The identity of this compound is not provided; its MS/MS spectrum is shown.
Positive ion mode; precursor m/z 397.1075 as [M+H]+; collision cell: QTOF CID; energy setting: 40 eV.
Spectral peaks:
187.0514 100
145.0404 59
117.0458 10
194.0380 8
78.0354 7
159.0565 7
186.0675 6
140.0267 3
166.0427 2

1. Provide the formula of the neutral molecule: C20H17ClN4O3
2. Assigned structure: c1(C(=O)NC2CCN(c3cccc(Cl)c3)C2=O)c(-c2ccccn2)noc1C
